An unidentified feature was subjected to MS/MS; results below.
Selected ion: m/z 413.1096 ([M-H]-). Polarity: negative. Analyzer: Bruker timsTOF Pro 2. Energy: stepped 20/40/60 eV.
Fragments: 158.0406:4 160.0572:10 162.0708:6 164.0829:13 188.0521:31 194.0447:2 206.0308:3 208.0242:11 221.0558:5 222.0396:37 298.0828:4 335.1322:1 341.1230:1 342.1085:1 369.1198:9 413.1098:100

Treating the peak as [M-H]- leaves a neutral of 413.1096 + 1.0073 = 414.1169 Da.
221 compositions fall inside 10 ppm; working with C20H19FN4O3S (+1.7 ppm; RDBE 13).
Top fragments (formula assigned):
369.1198 C19H18FN4OS-, loss of CO2
222.0396 C11H9FNOS-, loss of C9H9N3O2
221.0558 C11H10FN2S-, loss of C9H8N2O3
208.0242 C10H7FNOS-, loss of C10H11N3O2
164.0829 C8H10N3O-, loss of C12H8FNO2S
Correct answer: c1(=O)sc(C)c(-c2ccc(F)cc2)n1CC(=O)Nc1cc(C(=O)N(C)C)ccn1 with formula C20H19FN4O3S
